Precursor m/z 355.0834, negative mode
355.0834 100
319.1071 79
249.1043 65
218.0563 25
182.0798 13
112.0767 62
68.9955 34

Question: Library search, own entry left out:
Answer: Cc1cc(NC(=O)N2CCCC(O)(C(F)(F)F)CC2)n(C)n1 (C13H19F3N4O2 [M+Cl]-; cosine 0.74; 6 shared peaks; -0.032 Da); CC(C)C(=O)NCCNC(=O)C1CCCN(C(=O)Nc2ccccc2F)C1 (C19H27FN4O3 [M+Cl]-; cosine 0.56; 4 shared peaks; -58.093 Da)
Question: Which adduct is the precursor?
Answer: [M+Cl]-
Question: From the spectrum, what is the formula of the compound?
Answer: C14H16F4N2O2
Question: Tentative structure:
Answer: O=C(Nc1cccc(F)c1)N1CCC(C(O)C(F)(F)F)CC1
Question: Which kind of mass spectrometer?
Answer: Orbitrap ID-X, MSn scans merged into one pseudo-MS2
Question: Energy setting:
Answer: merged NCE 15/20/40/60
